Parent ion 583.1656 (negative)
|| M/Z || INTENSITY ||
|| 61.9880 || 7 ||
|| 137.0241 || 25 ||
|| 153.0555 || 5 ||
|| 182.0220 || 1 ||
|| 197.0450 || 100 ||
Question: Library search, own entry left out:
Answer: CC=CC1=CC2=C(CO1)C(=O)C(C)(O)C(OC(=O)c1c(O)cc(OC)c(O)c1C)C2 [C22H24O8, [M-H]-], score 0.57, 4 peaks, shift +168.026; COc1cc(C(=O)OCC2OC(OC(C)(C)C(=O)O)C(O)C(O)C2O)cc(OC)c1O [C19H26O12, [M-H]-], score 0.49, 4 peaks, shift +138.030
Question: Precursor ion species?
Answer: [M-H]-
Question: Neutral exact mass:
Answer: 584.1741
Question: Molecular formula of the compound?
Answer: C26H32O15
Question: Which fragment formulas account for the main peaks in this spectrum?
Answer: 197.0450 C9H9O5-; 153.0555 C8H9O3-; 137.0241 C7H5O3-
Question: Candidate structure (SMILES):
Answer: COc1cc(C(=O)OCC2(O)COC(OC3C(Oc4ccc(O)cc4)OC(CO)C(O)C3O)C2O)cc(OC)c1O
Question: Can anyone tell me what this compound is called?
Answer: Seguinoside F
Question: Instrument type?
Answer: Orbitrap ID-X
Question: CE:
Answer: 30% (normalized)
